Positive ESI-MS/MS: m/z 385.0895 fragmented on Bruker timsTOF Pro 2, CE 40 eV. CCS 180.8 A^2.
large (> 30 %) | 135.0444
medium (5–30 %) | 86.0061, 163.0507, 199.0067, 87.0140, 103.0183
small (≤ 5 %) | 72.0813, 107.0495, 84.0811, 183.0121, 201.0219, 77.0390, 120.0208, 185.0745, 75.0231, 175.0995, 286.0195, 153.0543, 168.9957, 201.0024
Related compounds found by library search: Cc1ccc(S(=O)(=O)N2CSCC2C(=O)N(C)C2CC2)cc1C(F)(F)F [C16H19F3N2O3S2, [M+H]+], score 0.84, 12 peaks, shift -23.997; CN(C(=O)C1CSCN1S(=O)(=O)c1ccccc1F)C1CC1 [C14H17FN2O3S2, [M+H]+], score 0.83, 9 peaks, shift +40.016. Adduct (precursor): [M+H]+. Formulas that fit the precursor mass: C16H20N2O5S2 (+2.2 ppm), C13H25Cl2F2O4P (-3.5 ppm), C11H18FN4O8P (-6.3 ppm), C12H13F5N6OS (+7.9 ppm); 191 CHNOPSFCl formulas within 10 ppm. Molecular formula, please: C16H20N2O5S2. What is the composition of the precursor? C16H21N2O5S2+. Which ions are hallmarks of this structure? 77.0390 = phenyl. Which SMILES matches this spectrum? O=S(=O)(c1cccc(C(=O)OC)c1)N1CSCC1C(=O)N(C)C1CC1.
